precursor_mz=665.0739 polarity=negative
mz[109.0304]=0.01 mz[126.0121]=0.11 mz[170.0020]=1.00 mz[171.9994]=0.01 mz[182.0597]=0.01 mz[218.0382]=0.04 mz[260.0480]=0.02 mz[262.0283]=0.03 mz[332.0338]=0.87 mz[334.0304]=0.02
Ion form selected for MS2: [2M-H]-. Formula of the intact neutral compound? C16H12ClNO5. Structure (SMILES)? C(=O)(Nc1cc(Cl)cc(C(=O)O)c1)C1COc2ccccc2O1. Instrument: Bruker timsTOF Pro 2. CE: 20/40/60 eV combined. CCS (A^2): 253.2.
